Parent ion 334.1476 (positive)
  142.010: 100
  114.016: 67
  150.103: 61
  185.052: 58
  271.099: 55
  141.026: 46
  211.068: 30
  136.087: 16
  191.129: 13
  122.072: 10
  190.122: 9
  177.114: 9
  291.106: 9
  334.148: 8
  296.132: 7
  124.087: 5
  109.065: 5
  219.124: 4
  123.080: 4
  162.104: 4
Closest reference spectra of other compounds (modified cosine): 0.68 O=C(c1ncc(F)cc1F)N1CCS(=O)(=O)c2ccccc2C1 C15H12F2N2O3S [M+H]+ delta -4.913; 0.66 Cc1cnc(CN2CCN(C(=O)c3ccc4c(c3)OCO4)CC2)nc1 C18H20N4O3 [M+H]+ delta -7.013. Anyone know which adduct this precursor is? [M+H]+. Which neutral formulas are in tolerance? C16H17F2N5O (+0.6 ppm), C14H22F2N3O2P (-4.3 ppm), C13H27ClF2NO2P (-9.8 ppm); 47 CHNOPSFCl formulas within 10 ppm. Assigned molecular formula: C16H17F2N5O. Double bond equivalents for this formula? 10. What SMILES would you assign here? O=C(c1ncc(F)cc1F)N1CCN(c2cc(C3CC3)n[nH]2)CC1. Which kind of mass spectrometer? Bruker timsTOF Pro 2. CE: 40 eV. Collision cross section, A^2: 172.8.
